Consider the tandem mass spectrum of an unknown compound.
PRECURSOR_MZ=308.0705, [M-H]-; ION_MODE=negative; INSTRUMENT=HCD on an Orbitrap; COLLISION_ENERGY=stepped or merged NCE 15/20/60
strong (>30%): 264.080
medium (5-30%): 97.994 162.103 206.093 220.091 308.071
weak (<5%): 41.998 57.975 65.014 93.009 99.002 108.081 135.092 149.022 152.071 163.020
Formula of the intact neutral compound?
C13H15N3O4S
Which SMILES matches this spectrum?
CC(C)CC(NC(=O)c1cnc2sccn2c1=O)C(=O)O
